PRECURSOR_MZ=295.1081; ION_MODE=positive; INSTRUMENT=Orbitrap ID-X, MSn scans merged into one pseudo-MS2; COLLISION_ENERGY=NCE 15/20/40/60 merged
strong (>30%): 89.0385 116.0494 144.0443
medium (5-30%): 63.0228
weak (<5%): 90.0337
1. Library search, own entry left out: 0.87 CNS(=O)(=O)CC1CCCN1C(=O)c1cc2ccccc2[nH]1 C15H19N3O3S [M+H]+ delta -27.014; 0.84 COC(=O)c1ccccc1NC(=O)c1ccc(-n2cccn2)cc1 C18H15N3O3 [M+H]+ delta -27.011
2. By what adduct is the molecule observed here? [M+H]+
3. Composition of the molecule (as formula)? C17H14N2O3
4. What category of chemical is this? Benzene and substituted derivatives
5. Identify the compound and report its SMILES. c1ccc2c(C(=O)Nc3ccccc3C(=O)OC)c[nH]c2c1
6. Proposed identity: Cephalandole B
